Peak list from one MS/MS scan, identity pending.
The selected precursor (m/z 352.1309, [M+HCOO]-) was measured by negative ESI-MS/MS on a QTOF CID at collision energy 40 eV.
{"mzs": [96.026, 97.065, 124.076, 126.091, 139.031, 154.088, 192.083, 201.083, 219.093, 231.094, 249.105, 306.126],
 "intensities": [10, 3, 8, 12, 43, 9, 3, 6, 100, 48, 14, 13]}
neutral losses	CH2O2 (formic acid from the adduct) to 306.126
formula	C15H18FN3O3
smiles	C(=O)(c1ccc(F)cn1)N1CC2COCCC2(C(=O)NC)C1
